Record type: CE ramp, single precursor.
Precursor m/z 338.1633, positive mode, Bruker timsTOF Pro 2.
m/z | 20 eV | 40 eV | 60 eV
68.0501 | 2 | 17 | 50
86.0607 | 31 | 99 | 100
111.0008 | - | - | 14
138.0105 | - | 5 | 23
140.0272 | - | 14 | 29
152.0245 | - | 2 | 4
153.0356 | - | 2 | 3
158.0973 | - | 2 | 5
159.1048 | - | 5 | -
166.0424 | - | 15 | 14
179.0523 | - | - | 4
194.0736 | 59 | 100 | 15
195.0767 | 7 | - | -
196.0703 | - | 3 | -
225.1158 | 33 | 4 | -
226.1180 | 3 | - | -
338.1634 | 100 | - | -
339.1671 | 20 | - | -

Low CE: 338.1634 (C17H25ClN3O2+) most intense. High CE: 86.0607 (C4H8NO+) most intense.
{"adduct": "[M+H]+", "fragments": "225.1158 C12H18ClN2+; 194.0736 C11H13ClN+; 166.0424 C9H9ClN+; 140.0272 C7H7ClN+; 138.0105 C7H5ClN+; 111.0008 C6H4Cl+; 86.0607 C4H8NO+; 68.0501 C4H6N+", "formula": "C17H24ClN3O2", "smiles": "CN(C(=O)C1CC(O)CN1)C1CCN(c2ccc(Cl)cc2)CC1"}
